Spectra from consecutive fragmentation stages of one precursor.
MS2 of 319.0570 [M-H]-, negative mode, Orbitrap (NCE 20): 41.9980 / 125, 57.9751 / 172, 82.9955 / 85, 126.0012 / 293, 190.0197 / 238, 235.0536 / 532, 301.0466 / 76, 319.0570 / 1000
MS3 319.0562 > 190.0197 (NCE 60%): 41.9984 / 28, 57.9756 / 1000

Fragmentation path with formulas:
C15H15N2O2S2- -(C6H9OS)-> C9H6N2OS-
Assigned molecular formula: C15H16N2O2S2. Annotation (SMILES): O=C(NC(=S)N(CCO)Cc1ccccc1)c1cccs1.
